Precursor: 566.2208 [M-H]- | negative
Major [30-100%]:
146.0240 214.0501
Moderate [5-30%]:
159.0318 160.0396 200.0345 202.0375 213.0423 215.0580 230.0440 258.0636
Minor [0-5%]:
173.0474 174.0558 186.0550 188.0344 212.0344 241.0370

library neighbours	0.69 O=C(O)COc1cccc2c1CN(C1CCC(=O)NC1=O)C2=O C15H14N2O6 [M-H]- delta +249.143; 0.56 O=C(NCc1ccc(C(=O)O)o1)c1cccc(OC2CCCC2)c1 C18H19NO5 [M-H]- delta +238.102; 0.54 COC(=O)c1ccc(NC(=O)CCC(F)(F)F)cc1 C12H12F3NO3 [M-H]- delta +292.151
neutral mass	567.2282
candidate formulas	C32H30FN5O4 (-0.2 ppm), C24H42NO10PS (+2.4 ppm), C29H36F3NO5S (+2.6 ppm), C16H38N7O13P (+2.7 ppm), C24H34F5N5O3S (-3.8 ppm); 216 CHNOPSFCl formulas within 5 ppm
formula	C32H30FN5O4
fragments	214.0501 C12H8NO3-; 200.0345 C11H6NO3-; 188.0344 C10H6NO3-
rdbe	20
groups	lactam; imide; tertiary amine; aniline nitrogen; nitrile; benzene ring; piperazine
name	Mezigdomide
smiles	N#Cc1ccc(N2CCN(Cc3ccc(COc4cccc5c4CN(C4CCC(=O)NC4=O)C5=O)cc3)CC2)c(F)c1
instrument	Orbitrap ID-X
collision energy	60% (normalized)
